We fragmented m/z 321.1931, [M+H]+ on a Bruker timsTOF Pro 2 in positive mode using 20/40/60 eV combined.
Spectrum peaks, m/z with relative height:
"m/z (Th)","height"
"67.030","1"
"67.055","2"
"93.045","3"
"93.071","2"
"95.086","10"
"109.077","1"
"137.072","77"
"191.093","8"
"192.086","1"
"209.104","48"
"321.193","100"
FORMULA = C16H24N4O3
SMILES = O=C(NC1CCC(CO)CC1)c1cc(N2CCOCC2)ncn1
